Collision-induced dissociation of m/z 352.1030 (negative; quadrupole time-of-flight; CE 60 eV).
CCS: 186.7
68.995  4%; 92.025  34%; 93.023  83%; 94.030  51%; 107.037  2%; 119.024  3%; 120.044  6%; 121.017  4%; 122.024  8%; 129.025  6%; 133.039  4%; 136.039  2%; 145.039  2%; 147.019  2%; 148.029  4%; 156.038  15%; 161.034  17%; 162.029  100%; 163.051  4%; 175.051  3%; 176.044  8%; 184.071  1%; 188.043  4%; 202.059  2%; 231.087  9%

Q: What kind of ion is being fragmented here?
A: [M-H]-
Q: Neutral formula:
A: C15H14F3N5O2
Q: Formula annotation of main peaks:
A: 162.029 C5H3F3N3-, 94.030 C5H4NO-, 92.025 C4H2N3-
Q: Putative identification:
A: 5-{4-[4-(trifluoromethyl)pyrimidin-2-yl]piperazine-1-carbonyl}-1,2-dihydropyridin-2-one
Q: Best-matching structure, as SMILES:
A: O=C(c1ccc(=O)[nH]c1)N1CCN(c2nccc(C(F)(F)F)n2)CC1
